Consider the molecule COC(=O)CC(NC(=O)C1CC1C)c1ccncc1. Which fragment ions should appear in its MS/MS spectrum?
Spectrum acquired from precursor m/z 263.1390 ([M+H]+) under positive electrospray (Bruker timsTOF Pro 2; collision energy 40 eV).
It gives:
Dominant (>30%): 107.0606; 121.0765
Intermediate (5-30%): 80.0493; 94.0652; 108.0684; 164.0710; 180.0894; 203.1189
Ion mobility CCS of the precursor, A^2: 167.2
